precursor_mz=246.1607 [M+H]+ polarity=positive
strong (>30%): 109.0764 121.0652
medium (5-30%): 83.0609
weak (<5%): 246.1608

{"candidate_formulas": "C11H20FN3O2 (-2.2 ppm), C14H19N3O (+2.5 ppm), C12H24NO2P (-4.3 ppm), C13H24ClNO (-5.0 ppm), C9H19F4N3 (+7.8 ppm); 6 CHNOPSFCl formulas within 10 ppm", "formula": "C14H19N3O", "precursor_ion": "C14H20N3O+", "fragments": "121.0652 C8H9O+, 109.0764 C6H9N2+, 83.0609 C4H7N2+", "smiles": "COc1ccc(CNC(C)c2nccn2C)cc1", "instrument": "Bruker timsTOF Pro 2", "collision_energy": "20 eV", "ccs": "153.4"}
